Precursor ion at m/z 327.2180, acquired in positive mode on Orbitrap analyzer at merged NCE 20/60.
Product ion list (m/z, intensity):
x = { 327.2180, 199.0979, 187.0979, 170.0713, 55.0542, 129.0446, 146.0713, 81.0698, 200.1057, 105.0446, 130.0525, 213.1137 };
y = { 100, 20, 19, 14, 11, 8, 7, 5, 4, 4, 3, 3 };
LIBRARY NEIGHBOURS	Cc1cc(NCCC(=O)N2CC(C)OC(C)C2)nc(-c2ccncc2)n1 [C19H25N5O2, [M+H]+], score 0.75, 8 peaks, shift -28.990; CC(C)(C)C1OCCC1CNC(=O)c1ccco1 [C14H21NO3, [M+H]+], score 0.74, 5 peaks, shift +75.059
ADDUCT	[M+H]+
NEUTRAL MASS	326.2107
FORMULA	C19H26N4O
RDBE	9
SMILES	Cc1nc(NCCC2CC(C)OC(C)C2)cc(-c2ccccn2)n1
